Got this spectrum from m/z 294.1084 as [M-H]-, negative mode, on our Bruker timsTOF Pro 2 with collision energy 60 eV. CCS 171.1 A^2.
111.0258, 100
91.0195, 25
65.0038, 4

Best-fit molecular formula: C14H18FN3OS
2D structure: CC(C)(C)c1nnc(SCCOc2ccccc2F)[nH]1
Common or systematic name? 3-tert-butyl-5-{[2-(2-fluorophenoxy)ethyl]sulfanyl}-4H-1,2,4-triazole
